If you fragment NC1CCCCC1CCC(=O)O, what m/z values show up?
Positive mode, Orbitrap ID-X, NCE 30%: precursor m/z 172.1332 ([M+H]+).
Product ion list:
strong (>30%): 95.0852 [C7H11+] 109.1009 [C8H13+] 119.0852 [C9H11+] 137.0959 [C9H13O+]
medium (5-30%): 67.0539 [C5H7+] 91.0539 [C7H7+] 93.0696 [C7H9+] 155.1065 [C9H15O2+] 172.1331 [C9H18NO2+]
